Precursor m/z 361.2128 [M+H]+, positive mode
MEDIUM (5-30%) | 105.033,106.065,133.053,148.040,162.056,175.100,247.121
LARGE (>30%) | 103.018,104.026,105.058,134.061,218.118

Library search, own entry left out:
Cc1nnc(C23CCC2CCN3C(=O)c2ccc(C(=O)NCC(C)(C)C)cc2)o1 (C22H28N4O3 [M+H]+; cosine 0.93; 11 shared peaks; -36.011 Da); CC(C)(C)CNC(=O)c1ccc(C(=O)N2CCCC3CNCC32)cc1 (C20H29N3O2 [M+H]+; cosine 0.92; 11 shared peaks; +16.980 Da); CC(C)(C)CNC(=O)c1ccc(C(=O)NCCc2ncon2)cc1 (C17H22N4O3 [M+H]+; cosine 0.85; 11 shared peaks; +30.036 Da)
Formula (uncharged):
C20H28N2O4
Determine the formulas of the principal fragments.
218.118 C13H16NO2+, 175.100 C11H13NO+, 134.061 C8H8NO+, 106.065 C7H8N+, 105.058 C7H7N+, 105.033 C7H5O+, 104.026 C7H4O+, 103.018 C7H3O+
What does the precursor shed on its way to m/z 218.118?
C7H13NO2
Key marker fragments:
105.033 = benzoyl
What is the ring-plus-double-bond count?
8
Any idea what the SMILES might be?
CC(C)(C)CNC(=O)c1ccc(C(=O)N2CCOCC23CCOC3)cc1
Instrument:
Bruker timsTOF Pro 2
Energy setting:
60 eV
Collision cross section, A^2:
197.8
